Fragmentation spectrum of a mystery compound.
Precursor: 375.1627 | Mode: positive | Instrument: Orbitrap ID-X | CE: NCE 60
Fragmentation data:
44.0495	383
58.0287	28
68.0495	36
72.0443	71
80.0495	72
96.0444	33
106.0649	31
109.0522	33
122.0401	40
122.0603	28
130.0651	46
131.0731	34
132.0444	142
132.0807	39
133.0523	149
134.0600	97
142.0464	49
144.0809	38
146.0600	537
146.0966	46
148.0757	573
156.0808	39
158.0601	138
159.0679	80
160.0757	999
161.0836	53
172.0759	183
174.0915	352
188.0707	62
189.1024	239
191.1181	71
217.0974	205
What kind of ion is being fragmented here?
[M+H]+
Which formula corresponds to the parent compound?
C19H20F2N4O2
Structure, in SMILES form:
CC(NC(=O)N1CC2CC(C1)c1cccc(=O)n1C2)c1c(F)cncc1F
